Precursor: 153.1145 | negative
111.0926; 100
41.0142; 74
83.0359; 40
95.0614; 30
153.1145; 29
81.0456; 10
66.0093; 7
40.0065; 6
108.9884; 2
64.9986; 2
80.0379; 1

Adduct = [M-H]-
Neutral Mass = 154.1218
Candidate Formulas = C7H14N4 (-0.5 ppm)
Formula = C7H14N4
Precursor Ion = C7H13N4-
Smiles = CCC(C)(C)N=C(N)NC#N
Name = Guancydine
Instrument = Orbitrap ID-X, MSn scans merged into one pseudo-MS2
Collision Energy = merged NCE 20/30/40/60
